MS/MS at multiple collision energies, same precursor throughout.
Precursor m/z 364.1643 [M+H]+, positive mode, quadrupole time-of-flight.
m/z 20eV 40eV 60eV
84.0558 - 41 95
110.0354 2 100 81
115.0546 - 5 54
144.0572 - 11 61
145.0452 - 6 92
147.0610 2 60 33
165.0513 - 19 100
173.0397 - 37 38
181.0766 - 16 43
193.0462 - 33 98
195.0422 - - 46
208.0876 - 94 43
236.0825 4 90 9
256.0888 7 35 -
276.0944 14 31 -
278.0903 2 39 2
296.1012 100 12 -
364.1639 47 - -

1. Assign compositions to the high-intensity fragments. 296.1012 C14H13F3N3O+; 278.0903 C14H11F3N3+; 276.0944 C14H12F2N3O+; 256.0888 C14H11FN3O+; 236.0825 C14H10N3O+; 147.0610 C10H8F+; 115.0546 C9H7+; 110.0354 C4H4N3O+
2. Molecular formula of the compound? C19H20F3N3O
3. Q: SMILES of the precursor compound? O=C(Nc1ccnn1C1CCCC1)C1CC1c1ccccc1C(F)(F)F
